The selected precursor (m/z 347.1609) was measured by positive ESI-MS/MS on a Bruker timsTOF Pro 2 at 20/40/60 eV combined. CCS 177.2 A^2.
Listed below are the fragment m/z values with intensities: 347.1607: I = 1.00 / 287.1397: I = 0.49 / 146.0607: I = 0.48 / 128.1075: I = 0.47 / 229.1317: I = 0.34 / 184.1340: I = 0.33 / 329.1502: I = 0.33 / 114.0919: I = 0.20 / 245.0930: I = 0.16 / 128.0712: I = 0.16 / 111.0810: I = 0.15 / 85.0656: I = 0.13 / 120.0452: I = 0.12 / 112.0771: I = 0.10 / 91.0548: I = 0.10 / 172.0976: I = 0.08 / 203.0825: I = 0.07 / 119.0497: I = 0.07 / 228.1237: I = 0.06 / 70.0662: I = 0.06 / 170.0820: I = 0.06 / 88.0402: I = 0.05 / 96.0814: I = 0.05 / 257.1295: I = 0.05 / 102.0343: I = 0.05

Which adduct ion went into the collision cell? [M+H]+
Precursor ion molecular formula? C18H23N2O5+
Which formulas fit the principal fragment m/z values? 329.1502 C18H21N2O4+; 287.1397 C16H19N2O3+; 245.0930 C13H13N2O3+; 184.1340 C10H18NO2+; 146.0607 C9H8NO+; 128.1075 C7H14NO+; 128.0712 C6H10NO2+; 114.0919 C6H12NO+
What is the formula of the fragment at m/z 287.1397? C16H19N2O3+
Neutral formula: C18H22N2O5
Index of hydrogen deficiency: 9
Moieties: carboxylic acid, amide, nitrile, benzene ring
SMILES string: CC(Oc1ccccc1C#N)C(=O)N(CCC(=O)O)CC1CCCO1
